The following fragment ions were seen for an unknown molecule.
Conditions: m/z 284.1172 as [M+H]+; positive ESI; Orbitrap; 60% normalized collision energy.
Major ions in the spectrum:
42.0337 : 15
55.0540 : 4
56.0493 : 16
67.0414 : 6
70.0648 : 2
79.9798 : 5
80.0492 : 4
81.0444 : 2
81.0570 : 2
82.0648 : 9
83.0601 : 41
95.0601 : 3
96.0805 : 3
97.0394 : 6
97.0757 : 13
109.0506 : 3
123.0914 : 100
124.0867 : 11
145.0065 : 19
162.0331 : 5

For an [M+H]+ ion, the uncharged species has mass 284.1172 - 1.0073 = 283.1099 Da.
Accurate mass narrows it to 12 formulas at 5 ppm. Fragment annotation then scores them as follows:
C11H17N5O2S -1.3 ppm, 100%
C9H11F2N9 -2.2 ppm, 89%
C11H14F5N3 -3.1 ppm, 95%
C11H17N5O2S accounts for m/z 79.9798 as H2NO2S+, something the runner-up C11H14F5N3 cannot do.
Selected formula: C11H17N5O2S (error -1.3 ppm, RDBE 6).
Here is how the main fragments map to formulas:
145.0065 C4H5N2O2S+, loss of C7H13N3
124.0867 C6H10N3+, loss of C5H8N2O2S
123.0914 C7H11N2+, loss of C4H7N3O2S
97.0757 C5H9N2+, loss of C6H9N3O2S
83.0601 C4H7N2+, loss of C7H11N3O2S
79.9798 H2NO2S+, loss of C11H16N4
42.0337 C2H4N+, loss of C9H14N4O2S
Solution: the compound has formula C11H17N5O2S and SMILES Cc1c(C(C)NS(=O)(=O)c2cnn(C)c2)cnn1C.
